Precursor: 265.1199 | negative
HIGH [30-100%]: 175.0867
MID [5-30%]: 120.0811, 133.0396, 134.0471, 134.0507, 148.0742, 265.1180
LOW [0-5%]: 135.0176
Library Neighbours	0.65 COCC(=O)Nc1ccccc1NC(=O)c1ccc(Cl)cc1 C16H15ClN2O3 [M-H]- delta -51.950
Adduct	[M-H]-
Neutral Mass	266.1267
Formula	C13H18N2O4
Fragments	175.0867 C10H11N2O-; 135.0176 C6H3N2O2-; 133.0396 C7H5N2O-
Smiles	CCOC1CC(O)(CNc2cccc(C(=O)O)n2)C1
Instrument	Bruker timsTOF Pro 2
Collision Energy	20 eV
Ccs	175.3
